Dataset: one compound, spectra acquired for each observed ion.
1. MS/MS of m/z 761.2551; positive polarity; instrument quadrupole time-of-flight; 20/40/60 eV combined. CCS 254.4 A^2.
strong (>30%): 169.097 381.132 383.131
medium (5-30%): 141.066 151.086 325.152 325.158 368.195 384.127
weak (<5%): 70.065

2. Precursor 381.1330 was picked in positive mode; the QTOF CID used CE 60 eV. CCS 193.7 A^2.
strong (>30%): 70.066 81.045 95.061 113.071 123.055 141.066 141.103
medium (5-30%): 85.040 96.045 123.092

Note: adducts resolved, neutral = 380.1239 from 761.2551 as [2M+H]+, 380.1257 from 381.1330 as [M+H]+.
{"formula": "C17H21ClN4O4", "fragments": "from the [M+H]+ precursor, 141.103 C7H13N2O+, 113.071 C5H9N2O+, 95.061 C5H7N2+, 81.045 C4H5N2+, 70.066 C4H8N+", "smiles": "COc1cc(-c2noc(CCC(=O)N3CCC(N)C3)n2)cc(Cl)c1OC"}
